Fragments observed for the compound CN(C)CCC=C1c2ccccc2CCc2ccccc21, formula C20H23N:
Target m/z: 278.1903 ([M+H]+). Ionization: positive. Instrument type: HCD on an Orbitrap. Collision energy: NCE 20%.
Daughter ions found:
278.1901=1000; 233.1322=345; 191.0853=45; 155.0853=35; 117.0696=116;
105.0697=99; 91.0540=132; 84.0805=30
